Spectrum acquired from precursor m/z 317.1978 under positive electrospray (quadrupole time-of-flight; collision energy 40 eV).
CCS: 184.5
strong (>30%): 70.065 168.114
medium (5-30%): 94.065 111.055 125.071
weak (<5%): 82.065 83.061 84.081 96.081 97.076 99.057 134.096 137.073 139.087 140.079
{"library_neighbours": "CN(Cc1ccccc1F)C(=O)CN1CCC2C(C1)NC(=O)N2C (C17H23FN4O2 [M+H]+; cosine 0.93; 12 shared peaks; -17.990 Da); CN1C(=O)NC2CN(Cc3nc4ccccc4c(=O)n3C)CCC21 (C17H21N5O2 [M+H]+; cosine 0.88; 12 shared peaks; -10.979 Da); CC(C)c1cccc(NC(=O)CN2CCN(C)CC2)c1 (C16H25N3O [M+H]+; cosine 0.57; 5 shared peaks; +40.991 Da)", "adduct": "[M+H]+", "candidate_formulas": "C10H24N10S (-0.3 ppm), C14H25FN4O3 (-1.7 ppm), C17H24N4O2 (+1.9 ppm), C14H28ClF3N2 (+3.8 ppm), C11H26F2N4O4 (-5.3 ppm); 18 CHNOPSFCl formulas within 10 ppm", "formula": "C17H24N4O2", "groups": "amide; tertiary amine; urea; benzene ring; piperidine", "smiles": "CCc1cccc(NC(=O)CN2CCC3C(C2)NC(=O)N3C)c1"}
